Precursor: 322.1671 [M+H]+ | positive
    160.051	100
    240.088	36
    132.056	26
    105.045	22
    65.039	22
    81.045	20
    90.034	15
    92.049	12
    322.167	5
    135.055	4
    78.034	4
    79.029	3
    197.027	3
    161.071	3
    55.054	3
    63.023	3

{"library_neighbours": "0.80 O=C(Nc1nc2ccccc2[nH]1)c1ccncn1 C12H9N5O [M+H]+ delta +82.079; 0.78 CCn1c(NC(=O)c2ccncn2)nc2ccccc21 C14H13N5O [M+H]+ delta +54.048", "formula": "C18H19N5O", "smiles": "c1cncnc1C(=O)Nc1nc2ccccc2n1C1CCCCC1", "instrument": "Orbitrap ID-X, MSn scans merged into one pseudo-MS2", "collision_energy": "merged NCE 20/30/40/60"}
